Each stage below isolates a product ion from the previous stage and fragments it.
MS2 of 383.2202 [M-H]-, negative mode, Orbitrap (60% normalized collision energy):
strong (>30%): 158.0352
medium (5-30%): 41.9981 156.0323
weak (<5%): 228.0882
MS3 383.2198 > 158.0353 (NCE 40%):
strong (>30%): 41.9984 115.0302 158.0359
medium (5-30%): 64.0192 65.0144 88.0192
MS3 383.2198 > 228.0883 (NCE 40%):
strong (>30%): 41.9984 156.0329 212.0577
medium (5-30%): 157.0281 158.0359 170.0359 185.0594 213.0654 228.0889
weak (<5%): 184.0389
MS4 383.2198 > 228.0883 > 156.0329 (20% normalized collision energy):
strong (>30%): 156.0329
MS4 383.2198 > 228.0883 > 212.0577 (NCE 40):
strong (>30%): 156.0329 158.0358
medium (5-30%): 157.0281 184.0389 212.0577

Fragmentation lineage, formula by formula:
C20H27N6O2- -(C9H17NO)-> C11H10N5O- -(CH4)-> C10H6N5O-
Question: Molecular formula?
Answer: C20H28N6O2
Question: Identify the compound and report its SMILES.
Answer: CN(C)c1ncn(-c2cccc(NC(=O)N3CCC(C4CCOCC4)C3)c2)n1
